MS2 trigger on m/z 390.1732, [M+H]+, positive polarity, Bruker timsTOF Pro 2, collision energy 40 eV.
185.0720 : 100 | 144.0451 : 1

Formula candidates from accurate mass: C22H20FN5O (+1.9 ppm), C14H27N7O2S2 (-2.2 ppm), C15H30Cl2FN3O3 (+2.8 ppm), C16H22F3N5O3 (-4.0 ppm), C13H26ClF2N5O4 (+4.6 ppm); 88 CHNOPSFCl formulas within 10 ppm
What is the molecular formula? C22H20FN5O
Write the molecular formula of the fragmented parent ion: C22H21FN5O+
Key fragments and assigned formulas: 185.0720 C11H9N2O+
Give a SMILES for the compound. Cc1ccn(-c2ccccc2C(=O)NCCc2ccn(-c3ccc(F)cc3)n2)n1
